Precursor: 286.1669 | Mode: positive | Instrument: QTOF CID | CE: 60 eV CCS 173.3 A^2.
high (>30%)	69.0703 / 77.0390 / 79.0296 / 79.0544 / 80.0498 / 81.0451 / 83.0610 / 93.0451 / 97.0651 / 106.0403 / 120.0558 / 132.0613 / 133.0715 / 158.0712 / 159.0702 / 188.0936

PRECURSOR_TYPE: [M+H]+. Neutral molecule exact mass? 285.1590. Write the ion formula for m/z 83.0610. C4H7N2+. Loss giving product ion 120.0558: C9H14N2O. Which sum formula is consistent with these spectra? C15H19N5O. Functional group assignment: aniline nitrogen; pyrrolidine; imidazole. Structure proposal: Cc1nccn1-c1cncc(N2CCC3(CCOC3)C2)n1.
